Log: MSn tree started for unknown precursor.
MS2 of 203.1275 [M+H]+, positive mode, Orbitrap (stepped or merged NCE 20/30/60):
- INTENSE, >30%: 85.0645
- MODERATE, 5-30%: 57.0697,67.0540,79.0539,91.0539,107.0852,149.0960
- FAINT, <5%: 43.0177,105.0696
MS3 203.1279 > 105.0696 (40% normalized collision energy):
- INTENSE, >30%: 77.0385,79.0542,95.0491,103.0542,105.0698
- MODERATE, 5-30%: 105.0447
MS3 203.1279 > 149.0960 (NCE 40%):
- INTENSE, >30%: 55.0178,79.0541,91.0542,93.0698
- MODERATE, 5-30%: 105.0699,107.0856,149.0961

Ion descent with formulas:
C10H19O4+ -(C2H10O4)-> C8H9+
C10H19O4+ -(H6O3)-> C10H13O+
Neutral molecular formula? C10H18O4
Assigned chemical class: Lipids and lipid-like molecules > Fatty Acyls > Fatty alcohols
Best-matching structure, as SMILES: C1(CC(O)CCC(C)O)CCC(=O)O1
